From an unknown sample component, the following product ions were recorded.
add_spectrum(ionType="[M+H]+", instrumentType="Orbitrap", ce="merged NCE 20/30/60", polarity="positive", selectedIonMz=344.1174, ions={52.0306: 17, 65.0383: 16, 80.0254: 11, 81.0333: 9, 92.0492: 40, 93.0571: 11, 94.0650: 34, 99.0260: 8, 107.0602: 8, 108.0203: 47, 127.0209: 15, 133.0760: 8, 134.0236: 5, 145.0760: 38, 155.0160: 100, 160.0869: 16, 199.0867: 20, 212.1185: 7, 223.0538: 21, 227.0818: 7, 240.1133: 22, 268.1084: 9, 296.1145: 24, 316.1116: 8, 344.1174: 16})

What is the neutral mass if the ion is [M+H]+? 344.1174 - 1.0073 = 343.1101 Da.
Only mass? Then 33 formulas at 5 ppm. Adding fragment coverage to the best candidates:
C16H17N5O2S -0.5 ppm, 100%
C8H19ClFN9OS -1.3 ppm, 98%
C13H15F2N5O4 +2.7 ppm, 90%
C13H18FN5O3S -3.8 ppm, 99%
Preferred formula C16H17N5O2S -- -0.5 ppm, RDBE 11, strongest fragment support.
Fragment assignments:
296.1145 C15H14N5O2+, loss of methanethiol (CH4S)
155.0160 C7H7O2S+, loss of C9H11N5
94.0650 C6H8N+, loss of C10H10N4O2S
92.0492 C6H6N+, loss of C10H12N4O2S
52.0306 C4H4+, loss of C12H14N5O2S
So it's c1cc(C(=O)Nc2nnn(Cc3ccncc3)c2C)oc1CSC, which fits C16H17N5O2S.
